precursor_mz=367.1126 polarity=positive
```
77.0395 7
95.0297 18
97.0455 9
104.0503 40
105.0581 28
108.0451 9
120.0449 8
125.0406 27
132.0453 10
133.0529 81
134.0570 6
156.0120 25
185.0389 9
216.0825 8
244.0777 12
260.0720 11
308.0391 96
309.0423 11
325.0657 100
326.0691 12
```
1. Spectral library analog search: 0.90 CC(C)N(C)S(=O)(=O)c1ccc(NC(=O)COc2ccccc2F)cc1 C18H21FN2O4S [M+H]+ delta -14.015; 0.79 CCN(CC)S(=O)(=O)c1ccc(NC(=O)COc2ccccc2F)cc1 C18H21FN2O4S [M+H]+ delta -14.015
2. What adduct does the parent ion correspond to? [M+H]+
3. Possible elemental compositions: C17H19FN2O4S (+1.0 ppm), C11H23N6O2PS2 (-2.3 ppm), C18H12F2N6O (+3.4 ppm), C17H20ClFN4S (-7.6 ppm); 127 CHNOPSFCl formulas within 10 ppm
4. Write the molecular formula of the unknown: C17H19FN2O4S
5. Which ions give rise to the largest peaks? 325.0657 C14H14FN2O4S+; 308.0391 C14H11FNO4S+; 244.0777 C14H11FNO2+; 125.0406 C7H6FO+; 95.0297 C6H4F+
6. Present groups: amide; sulfonamide; benzene ring; aryl fluoride
7. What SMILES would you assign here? CC(C)NS(=O)(=O)c1ccc(NC(=O)COc2cccc(F)c2)cc1
8. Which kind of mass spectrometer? Bruker timsTOF Pro 2
9. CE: 20/40/60 eV combined
10. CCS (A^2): 192.3
